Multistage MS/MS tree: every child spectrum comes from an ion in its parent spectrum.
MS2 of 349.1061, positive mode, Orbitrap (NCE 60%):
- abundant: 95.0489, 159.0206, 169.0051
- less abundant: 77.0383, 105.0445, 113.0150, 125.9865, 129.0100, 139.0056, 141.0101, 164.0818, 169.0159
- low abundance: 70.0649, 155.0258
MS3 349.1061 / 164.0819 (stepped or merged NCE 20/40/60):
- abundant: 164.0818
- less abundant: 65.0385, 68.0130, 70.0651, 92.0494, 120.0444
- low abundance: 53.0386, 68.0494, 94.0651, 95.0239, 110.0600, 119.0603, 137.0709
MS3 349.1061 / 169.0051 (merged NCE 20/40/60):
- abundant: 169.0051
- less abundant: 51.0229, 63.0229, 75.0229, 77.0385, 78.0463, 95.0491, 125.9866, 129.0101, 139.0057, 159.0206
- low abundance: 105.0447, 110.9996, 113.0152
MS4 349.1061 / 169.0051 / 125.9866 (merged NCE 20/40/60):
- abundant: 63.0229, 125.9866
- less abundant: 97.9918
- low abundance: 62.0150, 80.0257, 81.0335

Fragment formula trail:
C16H18ClN4O3+, minus C8H8ClNO2 gives C8H10N3O+
C16H18ClN4O3+, minus C8H12N4O gives C8H6ClO2+, minus C2H3O gives C6H3ClO+
Adduct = [M+H]+
Formula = C16H17ClN4O3
Smiles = COc1cc(C(=O)NC2CCN(c3cc(=O)[nH]cn3)C2)ccc1Cl
